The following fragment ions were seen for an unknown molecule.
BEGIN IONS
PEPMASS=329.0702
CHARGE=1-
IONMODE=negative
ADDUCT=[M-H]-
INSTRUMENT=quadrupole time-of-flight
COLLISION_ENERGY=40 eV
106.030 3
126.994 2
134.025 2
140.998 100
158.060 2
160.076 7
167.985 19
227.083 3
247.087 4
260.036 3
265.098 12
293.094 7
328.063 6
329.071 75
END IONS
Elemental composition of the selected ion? C17H14ClN2O3-. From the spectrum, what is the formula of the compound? C17H15ClN2O3. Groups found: amide; lactam; phenol; benzene ring; aryl chloride. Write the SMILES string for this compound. O=C(Nc1ccc(O)c(Cl)c1)c1cccc(N2CCCC2=O)c1.
